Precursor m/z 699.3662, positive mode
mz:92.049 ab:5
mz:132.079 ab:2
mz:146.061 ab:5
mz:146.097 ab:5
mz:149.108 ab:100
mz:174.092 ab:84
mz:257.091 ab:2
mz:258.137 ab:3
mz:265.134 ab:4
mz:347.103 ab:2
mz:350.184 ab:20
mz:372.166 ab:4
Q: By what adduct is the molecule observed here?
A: [2M+H]+
Q: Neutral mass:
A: 349.1790
Q: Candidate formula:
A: C21H23N3O2
Q: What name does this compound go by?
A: N-cyclopropyl-2-(4-ethoxy-1H-indol-3-yl)-N-[(pyridin-3-yl)methyl]acetamide
Q: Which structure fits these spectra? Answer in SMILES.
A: c1ccc(OCC)c2c(CC(=O)N(Cc3cccnc3)C3CC3)c[nH]c12
Q: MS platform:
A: Bruker timsTOF Pro 2
Q: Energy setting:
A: 60 eV
Q: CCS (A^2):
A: 251.2
